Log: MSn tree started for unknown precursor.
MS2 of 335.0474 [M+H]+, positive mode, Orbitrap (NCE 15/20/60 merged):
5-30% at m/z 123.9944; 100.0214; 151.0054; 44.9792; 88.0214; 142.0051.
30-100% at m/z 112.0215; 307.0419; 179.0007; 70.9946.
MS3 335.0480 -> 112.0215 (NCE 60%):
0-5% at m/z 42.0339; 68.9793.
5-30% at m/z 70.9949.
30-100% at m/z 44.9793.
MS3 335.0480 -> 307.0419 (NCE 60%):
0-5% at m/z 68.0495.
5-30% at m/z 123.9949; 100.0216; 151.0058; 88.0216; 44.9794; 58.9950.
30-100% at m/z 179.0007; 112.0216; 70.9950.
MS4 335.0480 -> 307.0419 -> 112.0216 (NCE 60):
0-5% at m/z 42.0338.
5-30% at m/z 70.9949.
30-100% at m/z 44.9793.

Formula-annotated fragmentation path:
C13H12ClN6OS+ -(C8H6ClN5O)-> C5H6NS+
C13H12ClN6OS+ -(N2)-> C13H12ClN4OS+ -(C8H6ClN3O)-> C5H6NS+
- Elemental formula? C13H11ClN6OS
- 2D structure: Cc1ncc(CNC(=O)c2ccc(-n3cnnn3)cc2Cl)s1
